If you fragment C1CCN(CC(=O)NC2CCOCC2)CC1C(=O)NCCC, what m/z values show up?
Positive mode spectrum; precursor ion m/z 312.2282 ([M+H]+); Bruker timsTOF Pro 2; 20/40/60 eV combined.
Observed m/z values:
96.0814; 7 = C6H10N+ | 98.0971; 6 = C6H12N+ | 112.0764; 4 = C6H10NO+ | 124.0763; 23 = C7H10NO+ | 140.1077; 18 = C8H14NO+ | 152.0712; 6 = C8H10NO2+ | 183.1501; 71 = C10H19N2O+ | 312.2295; 100 = C16H30N3O3+
CCS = 184.9
